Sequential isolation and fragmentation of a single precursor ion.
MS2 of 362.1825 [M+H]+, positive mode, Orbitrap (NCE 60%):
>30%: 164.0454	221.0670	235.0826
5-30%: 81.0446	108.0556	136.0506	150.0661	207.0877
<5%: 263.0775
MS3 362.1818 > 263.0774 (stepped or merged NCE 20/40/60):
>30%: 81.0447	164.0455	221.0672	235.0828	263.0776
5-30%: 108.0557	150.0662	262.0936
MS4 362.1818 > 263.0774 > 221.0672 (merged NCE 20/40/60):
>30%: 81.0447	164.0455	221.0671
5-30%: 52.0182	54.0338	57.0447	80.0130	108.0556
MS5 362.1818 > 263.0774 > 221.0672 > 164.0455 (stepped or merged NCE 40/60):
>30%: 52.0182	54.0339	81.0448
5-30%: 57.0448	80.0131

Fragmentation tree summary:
C17H24N5O4+ -(C6H13N)-> C11H11N4O4+ -(C2H2O)-> C9H9N4O3+ -(C2H3NO)-> C7H6N3O2+
formula: C17H23N5O4
smiles: Cn1c(=O)c2nc(CCC(=O)NC3CCCCC3)c(=O)[nH]c2n(C)c1=O
